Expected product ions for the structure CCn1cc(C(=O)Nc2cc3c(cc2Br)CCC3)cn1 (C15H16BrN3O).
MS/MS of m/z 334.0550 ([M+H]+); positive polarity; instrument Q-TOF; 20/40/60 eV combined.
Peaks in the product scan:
s [> 30 %]	95.025 123.056 334.055
m [5–30 %]	255.137
w [≤ 5 %]	97.077 105.070 132.082
